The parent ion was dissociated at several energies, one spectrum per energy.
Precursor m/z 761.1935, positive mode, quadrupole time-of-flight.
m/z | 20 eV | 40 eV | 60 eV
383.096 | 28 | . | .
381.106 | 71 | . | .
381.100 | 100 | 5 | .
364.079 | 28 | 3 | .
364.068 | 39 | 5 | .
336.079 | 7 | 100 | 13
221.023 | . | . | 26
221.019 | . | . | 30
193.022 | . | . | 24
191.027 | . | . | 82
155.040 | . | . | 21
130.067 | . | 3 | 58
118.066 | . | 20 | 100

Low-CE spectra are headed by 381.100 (C21H18ClN2O3+); high-CE spectra are headed by 118.066 (C8H8N+).
Determine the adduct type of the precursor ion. [2M+H]+
Composition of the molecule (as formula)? C21H17ClN2O3
Inferred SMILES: NC(=O)C1Cc2ccccc2N1C(=O)COc1ccc(Cl)c2ccccc12
What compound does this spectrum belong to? (2S)-1-{2-[(4-chloronaphthalen-1-yl)oxy]acetyl}-2,3-dihydro-1H-indole-2-carboxamide
